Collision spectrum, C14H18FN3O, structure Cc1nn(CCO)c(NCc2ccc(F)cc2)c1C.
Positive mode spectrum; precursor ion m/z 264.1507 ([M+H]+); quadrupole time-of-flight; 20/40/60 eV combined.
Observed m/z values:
264.1514 100% [C14H19FN3O+], 155.1056 3% [C7H13N3O+], 124.0873 15% [C6H10N3+], 111.0792 33%, 110.0717 24% [C5H8N3+], 109.0452 89% [C7H6F+], 96.0559 17%, 83.0293 13%
CCS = 161.1
